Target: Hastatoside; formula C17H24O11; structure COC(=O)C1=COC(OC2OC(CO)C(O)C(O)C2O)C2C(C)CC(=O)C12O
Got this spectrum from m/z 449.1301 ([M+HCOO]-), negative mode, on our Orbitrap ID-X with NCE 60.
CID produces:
44.9978[100] [CHO2-]; 68.9978[20] [C3HO2-]; 99.0084[4] [C4H3O3-]; 101.0241[22] [C4H5O3-]; 111.0084[12] [C5H3O3-]; 111.0451[3] [C6H7O2-]; 135.0449[5] [C8H7O2-]; 136.9879[3] [C6HO4-]; 137.0245[2] [C7H5O3-]; 137.0605[3] [C8H9O2-]; 139.0034[13] [C6H3O4-]; 139.0397[20] [C7H7O3-]; 143.0346[4] [C6H7O4-]; 163.0398[3] [C9H7O3-]; 165.0189[3] [C8H5O4-]; 195.0655[3] [C10H11O4-]; 209.0448[5] [C10H9O5-]
